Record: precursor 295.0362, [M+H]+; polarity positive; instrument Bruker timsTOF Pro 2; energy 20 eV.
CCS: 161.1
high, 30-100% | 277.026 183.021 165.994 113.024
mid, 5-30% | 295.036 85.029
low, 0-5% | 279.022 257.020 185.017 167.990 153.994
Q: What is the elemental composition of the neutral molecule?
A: C10H9F3N2O3S
Q: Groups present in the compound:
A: carboxylic acid; amide; thiazole; trifluoromethyl
Q: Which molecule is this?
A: 2-({[4-(trifluoromethyl)-1,3-thiazol-2-yl]methyl}carbamoyl)cyclopropane-1-carboxylic acid
Q: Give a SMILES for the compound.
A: O=C(O)C1CC1C(=O)NCc1nc(C(F)(F)F)cs1
